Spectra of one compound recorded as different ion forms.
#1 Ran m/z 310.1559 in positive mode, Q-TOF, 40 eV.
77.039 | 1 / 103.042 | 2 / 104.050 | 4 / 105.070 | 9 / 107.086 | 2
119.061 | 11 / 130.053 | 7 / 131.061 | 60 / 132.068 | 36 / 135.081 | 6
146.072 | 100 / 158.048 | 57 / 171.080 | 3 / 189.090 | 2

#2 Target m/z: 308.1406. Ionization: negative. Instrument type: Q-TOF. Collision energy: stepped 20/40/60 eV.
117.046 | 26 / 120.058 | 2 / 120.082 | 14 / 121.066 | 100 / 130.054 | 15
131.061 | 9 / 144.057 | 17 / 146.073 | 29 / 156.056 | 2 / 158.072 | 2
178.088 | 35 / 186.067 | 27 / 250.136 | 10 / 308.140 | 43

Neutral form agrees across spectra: 309.1486 from 310.1559 as [M+H]+, 309.1479 from 308.1406 as [M-H]-.
1. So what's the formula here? C18H19N3O2
2. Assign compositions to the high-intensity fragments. from the [M-H]- precursor, 186.067 C10H8N3O-, 178.088 C10H12NO2-, 146.073 C8H8N3-, 121.066 C8H9O-, 117.046 C7H5N2-
3. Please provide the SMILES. Cc1cccc(C)c1OCC(=O)NCc1nc2ccccc2[nH]1
